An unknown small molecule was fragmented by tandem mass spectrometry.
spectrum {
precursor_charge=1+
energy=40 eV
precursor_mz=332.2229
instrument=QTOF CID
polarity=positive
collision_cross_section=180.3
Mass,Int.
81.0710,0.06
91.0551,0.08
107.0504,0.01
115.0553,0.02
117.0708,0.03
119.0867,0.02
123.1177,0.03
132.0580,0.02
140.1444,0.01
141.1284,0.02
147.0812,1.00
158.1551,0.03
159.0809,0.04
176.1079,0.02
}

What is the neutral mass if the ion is [M+H]+? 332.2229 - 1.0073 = 331.2156 Da.
12 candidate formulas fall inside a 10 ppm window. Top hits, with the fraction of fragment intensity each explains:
C20H29NO3 +2.7 ppm, 100%
C18H26FN5 -4.8 ppm, 22%
C14H30N5O2P +5.8 ppm, 23%
C13H26FN7O2 +7.3 ppm, 20%
C15H27F2N5O -8.3 ppm, 20%
With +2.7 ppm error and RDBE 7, C20H29NO3 fits the fragments better than the alternatives.
Peak-by-peak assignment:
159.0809 C11H11O+, loss of C9H19NO2
147.0812 C10H11O+, loss of C10H19NO2
123.1177 C9H15+, loss of C11H15NO3
91.0551 C7H7+, loss of C13H23NO3; benzyl/tropylium
81.0710 C6H9+, loss of C14H21NO3
Bond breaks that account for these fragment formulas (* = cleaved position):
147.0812 *C1CCc2ccc(OC)cc21
It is 6-methoxy-N-{[2-(propan-2-yl)oxan-3-yl]methyl}-2,3-dihydro-1H-indene-1-carboxamide, C20H29NO3; SMILES string COc1ccc2c(c1)C(C(=O)NCC1CCCOC1C(C)C)CC2.
